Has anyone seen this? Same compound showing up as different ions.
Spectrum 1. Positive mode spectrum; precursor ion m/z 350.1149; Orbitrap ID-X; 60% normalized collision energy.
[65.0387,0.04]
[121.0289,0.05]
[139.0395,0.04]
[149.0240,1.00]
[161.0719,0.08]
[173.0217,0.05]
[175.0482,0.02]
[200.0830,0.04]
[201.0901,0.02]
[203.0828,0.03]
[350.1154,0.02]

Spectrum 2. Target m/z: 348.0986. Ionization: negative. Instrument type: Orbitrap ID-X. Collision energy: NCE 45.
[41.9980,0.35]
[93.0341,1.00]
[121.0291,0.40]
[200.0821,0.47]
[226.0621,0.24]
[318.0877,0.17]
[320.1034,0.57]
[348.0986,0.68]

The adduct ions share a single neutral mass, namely 349.1076 from 350.1149 as [M+H]+; 349.1059 from 348.0986 as [M-H]-.
Question: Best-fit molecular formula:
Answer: C19H15N3O4
Question: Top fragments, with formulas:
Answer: from the [M+H]+ precursor, 200.0830 C11H10N3O+, 149.0240 C8H5O3+, 121.0289 C7H5O2+, 65.0387 C5H5+
Question: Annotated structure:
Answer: Cn1nc(-c2ccc(NC(=O)c3ccc4c(c3)OCO4)cc2)ccc1=O
